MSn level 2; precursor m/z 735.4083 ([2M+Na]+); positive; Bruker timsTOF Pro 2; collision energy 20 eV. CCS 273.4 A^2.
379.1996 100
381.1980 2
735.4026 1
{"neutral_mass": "356.2100", "formula": "C21H28N2O3"}
